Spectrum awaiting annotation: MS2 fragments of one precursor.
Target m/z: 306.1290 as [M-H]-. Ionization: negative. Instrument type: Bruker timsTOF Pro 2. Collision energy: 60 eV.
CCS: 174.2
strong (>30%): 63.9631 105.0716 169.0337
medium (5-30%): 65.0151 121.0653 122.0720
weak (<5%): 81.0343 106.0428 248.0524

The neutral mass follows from [M-H]- as 306.1290 + 1.0073 = 307.1363 Da.
Elemental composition C15H21N3O2S (+2.7 ppm, RDBE 7), picked from 32 formulas within 10 ppm.
Fragments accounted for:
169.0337 C8H9O2S-, loss of C7H11N3
122.0720 C6H8N3-, loss of C9H12O2S
105.0716 C8H9-, loss of C7H11N3O2S
65.0151 C3HN2-, loss of C12H19NO2S
63.9631 O2S-, loss of C15H20N3
Annotated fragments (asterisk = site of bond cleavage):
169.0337 *S(=O)(=O)c1ccc(CC)cc1
105.0716 *c1ccc(CC)cc1
65.0151 *c1ccnn1*
What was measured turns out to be CCc1ccc(S(=O)(=O)Nc2ccnn2C(C)(C)C)cc1, i.e. C15H21N3O2S.
